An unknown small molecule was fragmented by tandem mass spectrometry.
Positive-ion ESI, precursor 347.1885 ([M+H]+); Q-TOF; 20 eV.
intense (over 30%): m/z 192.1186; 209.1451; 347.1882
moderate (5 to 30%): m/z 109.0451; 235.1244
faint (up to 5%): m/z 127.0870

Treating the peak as [M+H]+ leaves a neutral of 347.1885 - 1.0073 = 346.1812 Da.
46 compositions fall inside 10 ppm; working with C18H23FN4O2 (+2.1 ppm; RDBE 9).
Working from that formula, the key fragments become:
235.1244 C13H16FN2O+, loss of C5H8N2O
209.1451 C12H18FN2+, loss of C6H6N2O2
192.1186 C12H15FN+, loss of C6H9N3O2
109.0451 C7H6F+, loss of C11H18N4O2; fluorobenzyl
Rough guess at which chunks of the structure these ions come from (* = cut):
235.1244 *C(=O)NC1CCN(Cc2ccc(F)cc2)CC1
209.1451 *NC1CCN(Cc2ccc(F)cc2)CC1
192.1186 *C1CCN(Cc2ccc(F)cc2)CC1
109.0451 *Cc1ccc(F)cc1
The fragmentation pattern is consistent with Cc1cc(CNC(=O)NC2CCN(Cc3ccc(F)cc3)CC2)on1, formula C18H23FN4O2.
